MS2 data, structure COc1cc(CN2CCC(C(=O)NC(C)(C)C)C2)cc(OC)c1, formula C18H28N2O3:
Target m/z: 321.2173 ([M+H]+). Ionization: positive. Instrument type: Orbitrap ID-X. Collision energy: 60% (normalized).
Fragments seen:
{"data": [[68.049, 2, "C4H6N+"], [70.065, 3, "C4H8N+"], [77.038, 3, "C6H5+"], [91.054, 13, "C7H7+"], [95.049, 3, "C6H7O+"], [108.057, 2, "C7H8O+"], [121.064, 10, "C8H9O+"], [151.075, 100, "C9H11O2+"]]}
